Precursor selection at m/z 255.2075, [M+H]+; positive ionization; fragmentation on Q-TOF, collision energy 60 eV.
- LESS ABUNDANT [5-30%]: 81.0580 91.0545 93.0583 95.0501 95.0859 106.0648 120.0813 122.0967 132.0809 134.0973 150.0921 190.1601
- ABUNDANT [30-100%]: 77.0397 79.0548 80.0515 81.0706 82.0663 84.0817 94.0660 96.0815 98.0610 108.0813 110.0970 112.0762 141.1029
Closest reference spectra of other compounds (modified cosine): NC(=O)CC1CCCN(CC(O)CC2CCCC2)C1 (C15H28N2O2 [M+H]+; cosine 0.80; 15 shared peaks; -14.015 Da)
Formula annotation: C14H26N2O2
Proposed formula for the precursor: C14H27N2O2+
Q: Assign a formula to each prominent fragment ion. 112.0762 C6H10NO+, 110.0970 C7H12N+, 98.0610 C5H8NO+, 96.0815 C6H10N+, 94.0660 C6H8N+, 84.0817 C5H10N+, 81.0706 C6H9+, 77.0397 C6H5+
For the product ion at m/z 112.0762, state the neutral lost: C8H17NO
Informative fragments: 84.0817 = tetrahydropyridinium (piperidine type)
Identify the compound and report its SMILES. NC(=O)C1CCN(CC(O)CC2CCCC2)CC1
